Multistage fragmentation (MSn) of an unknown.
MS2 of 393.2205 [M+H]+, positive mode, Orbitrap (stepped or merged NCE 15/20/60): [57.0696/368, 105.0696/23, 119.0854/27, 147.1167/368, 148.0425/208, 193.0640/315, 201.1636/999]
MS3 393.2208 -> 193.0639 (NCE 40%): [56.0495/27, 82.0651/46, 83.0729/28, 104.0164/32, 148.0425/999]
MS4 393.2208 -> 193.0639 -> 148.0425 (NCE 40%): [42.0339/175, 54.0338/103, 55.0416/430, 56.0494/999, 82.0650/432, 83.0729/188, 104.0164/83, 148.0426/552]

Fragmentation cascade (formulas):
C21H33N2O3S+ -(C15H20)-> C6H13N2O3S+ -(CH3NO)-> C5H10NO2S+
FORMULA	C21H32N2O3S
SMILES	CC(C)(C)c1ccc(C2(NC(=O)CN3CCS(=O)(=O)CC3)CCCC2)cc1
NAME	N-[1-(4-tert-butylphenyl)cyclopentyl]-2-(1,1-dioxo-1lambda6-thiomorpholin-4-yl)acetamide
